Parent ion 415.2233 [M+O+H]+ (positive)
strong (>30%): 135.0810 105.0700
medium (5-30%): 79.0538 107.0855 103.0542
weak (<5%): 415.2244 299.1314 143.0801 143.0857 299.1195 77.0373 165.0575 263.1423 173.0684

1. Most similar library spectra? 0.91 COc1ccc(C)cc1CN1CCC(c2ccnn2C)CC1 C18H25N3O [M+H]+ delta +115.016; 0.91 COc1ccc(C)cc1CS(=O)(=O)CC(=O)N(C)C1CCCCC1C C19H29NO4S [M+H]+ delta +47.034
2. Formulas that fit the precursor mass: C23H30N2O4 (+1.4 ppm), C18H39ClN2OS2 (+4.7 ppm), C15H35ClN6O2S (-4.9 ppm), C19H26N8O2 (+8.1 ppm), C20H40Cl2OS (+8.6 ppm); 68 CHNOPSFCl formulas within 10 ppm
3. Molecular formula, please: C23H30N2O4
4. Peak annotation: 135.0810 C9H11O+, 107.0855 C8H11+, 105.0700 C8H9+, 103.0542 C8H7+, 79.0538 C6H7+
5. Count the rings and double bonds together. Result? 10
6. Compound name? 1-(2,4-dimethoxybenzoyl)-4-[(2-methoxy-5-methylphenyl)methyl]-1,4-diazepane
7. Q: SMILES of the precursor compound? COc1ccc(C(=O)N2CCCN(Cc3cc(C)ccc3OC)CC2)c(OC)c1
8. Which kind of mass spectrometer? Bruker timsTOF Pro 2
9. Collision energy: 20/40/60 eV combined
10. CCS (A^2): 202.7
